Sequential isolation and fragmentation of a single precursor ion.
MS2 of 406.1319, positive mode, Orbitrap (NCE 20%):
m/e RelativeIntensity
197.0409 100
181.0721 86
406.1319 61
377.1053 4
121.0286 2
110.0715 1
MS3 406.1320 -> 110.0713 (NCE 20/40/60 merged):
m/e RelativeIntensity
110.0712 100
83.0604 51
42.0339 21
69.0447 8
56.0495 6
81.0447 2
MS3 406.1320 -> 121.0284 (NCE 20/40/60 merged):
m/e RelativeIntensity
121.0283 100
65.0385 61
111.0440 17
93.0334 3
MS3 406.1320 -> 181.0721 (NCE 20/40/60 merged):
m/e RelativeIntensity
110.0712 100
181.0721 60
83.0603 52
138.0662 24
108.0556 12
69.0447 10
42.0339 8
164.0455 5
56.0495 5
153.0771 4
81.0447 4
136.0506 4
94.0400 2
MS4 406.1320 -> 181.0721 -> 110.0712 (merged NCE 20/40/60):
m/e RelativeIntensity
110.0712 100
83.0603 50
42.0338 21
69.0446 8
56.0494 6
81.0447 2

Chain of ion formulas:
C18H18F2N5O4+ -(C13H10F2N2O4)-> C5H8N3+
C18H18F2N5O4+ -(C11H13F2N5O2)-> C7H5O2+
C18H18F2N5O4+ -(C11H9F2NO2)-> C7H9N4O2+ -(C2HNO2)-> C5H8N3+
Q: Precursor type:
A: [M+H]+
Q: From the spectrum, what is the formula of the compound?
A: C18H17F2N5O4
Q: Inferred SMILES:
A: Cn1ccnc1C1(CNC(=O)c2ccc(OC3CC3(F)F)cc2)NC(=O)NC1=O
